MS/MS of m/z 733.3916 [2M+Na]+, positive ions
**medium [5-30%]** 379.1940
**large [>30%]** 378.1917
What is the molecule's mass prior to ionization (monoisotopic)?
355.2008
Neutral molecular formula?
C19H25N5O2
Which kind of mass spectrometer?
Bruker timsTOF Pro 2
CE:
20 eV
CCS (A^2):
272.6
